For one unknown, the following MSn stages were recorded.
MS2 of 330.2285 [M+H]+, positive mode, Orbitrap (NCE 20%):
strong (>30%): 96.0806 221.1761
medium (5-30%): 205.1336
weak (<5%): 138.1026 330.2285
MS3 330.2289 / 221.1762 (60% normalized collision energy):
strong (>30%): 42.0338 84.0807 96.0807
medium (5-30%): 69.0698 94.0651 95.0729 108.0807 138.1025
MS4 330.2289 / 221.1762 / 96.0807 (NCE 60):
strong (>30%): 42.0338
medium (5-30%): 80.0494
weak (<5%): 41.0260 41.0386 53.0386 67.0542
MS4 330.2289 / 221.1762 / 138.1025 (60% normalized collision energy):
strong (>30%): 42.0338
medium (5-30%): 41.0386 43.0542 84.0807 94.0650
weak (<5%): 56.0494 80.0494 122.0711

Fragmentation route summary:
C18H28N5O+, minus C6H7NO gives C12H21N4+, minus C6H11N3 gives C6H10N+
C18H28N5O+, minus C6H7NO gives C12H21N4+, minus C5H9N gives C7H12N3+
1. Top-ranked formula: C18H27N5O
2. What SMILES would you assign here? Cc1cccnc1OC1CCN(Cc2nnc(C(C)C)n2C)CC1
